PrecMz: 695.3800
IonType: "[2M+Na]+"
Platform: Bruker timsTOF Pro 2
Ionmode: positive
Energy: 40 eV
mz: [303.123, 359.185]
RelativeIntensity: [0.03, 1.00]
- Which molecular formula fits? C20H24N4O
- Which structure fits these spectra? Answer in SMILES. CC(C)c1cc(C(=O)Nc2ccc3ccccc3n2)nn1C(C)(C)C
- What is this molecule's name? 1-tert-butyl-5-(propan-2-yl)-N-(quinolin-2-yl)-1H-pyrazole-3-carboxamide
